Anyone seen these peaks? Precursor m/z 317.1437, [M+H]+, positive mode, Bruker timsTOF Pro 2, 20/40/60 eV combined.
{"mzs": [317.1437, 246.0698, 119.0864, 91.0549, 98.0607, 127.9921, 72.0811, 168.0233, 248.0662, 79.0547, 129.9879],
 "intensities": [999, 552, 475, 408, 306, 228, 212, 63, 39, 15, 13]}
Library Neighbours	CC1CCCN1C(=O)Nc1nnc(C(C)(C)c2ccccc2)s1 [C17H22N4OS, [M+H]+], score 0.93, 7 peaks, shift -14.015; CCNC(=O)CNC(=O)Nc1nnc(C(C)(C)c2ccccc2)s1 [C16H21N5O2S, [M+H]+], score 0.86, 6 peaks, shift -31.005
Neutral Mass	316.1358
Formula	C16H20N4OS
Smiles	CC(C)(c1ccccc1)c1nnc(NC(=O)N2CCCC2)s1
Name	N-[5-(2-phenylpropan-2-yl)-1,3,4-thiadiazol-2-yl]pyrrolidine-1-carboxamide
